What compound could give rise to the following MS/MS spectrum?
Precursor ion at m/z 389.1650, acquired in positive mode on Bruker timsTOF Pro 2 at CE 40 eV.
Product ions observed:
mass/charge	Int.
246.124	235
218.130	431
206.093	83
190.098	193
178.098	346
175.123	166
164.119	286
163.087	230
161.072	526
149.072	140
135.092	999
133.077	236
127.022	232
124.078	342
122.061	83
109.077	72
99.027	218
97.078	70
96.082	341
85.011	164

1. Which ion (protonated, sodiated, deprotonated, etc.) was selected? [M+H]+
2. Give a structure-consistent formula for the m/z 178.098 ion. C9H12N3O+
3. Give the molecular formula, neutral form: C19H24N4O3S
4. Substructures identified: amide, lactam, alcohol, thiophene, pyrazole
5. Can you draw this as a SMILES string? Cc1c(C2C(C(=O)NC(CO)c3ccsc3)CC(=O)N2C2CC2)cnn1C
